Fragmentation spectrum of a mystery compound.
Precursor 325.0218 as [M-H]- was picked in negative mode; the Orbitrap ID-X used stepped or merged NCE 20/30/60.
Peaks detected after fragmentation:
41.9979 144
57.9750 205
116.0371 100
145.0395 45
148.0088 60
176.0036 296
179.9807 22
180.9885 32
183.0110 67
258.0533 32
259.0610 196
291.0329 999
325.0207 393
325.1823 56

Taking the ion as [M-H]-, the neutral mass is 325.0218 + 1.0073 = 326.0291 Da.
Candidates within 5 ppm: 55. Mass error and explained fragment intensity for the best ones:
C13H12FN2O3PS +0.1 ppm, 90%
C15H10N4OS2 -1.6 ppm, 97%
C9H9F3N4O4S -1.8 ppm, 90%
C7H12ClFN8S2 -2.5 ppm, 90%
Highest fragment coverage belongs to C15H10N4OS2, which deviates by -1.6 ppm and has RDBE 13.
Interpreting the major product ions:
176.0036 C8H4N2OS-, loss of C7H5N2S
148.0088 C7H4N2S-, loss of C8H5N2OS
145.0395 C8H5N2O-, loss of C7H4N2S2
116.0371 C7H4N2-, loss of C8H5N2OS2
41.9979 CNO-, loss of C14H9N3S2; cyanate
Interpreted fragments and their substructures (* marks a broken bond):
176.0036 *Sc1nc(=O)c2ccccc2[nH]1
148.0088 *Cc1cccc2nsnc12
145.0395 *c1nc(=O)c2ccccc2[nH]1
So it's O=c1nc(SCc2cccc3nsnc23)[nH]c2ccccc12, which fits C15H10N4OS2.
